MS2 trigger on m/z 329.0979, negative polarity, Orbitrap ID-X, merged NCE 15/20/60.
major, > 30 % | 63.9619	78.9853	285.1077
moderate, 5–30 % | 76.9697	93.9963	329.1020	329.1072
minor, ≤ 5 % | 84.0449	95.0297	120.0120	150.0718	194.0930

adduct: [M-H]-
formula: C14H19FN2O4S
fragments: 285.1077 C13H18FN2O2S-, 93.9963 CH4NO2S-, 78.9853 CH3O2S-, 76.9697 CHO2S-, 63.9619 O2S-
groups: carboxylic acid, tertiary amine, sulfonamide, benzene ring, aryl fluoride
smiles: CS(=O)(=O)N1CCCN(C(C(=O)O)c2ccc(F)cc2)CC1
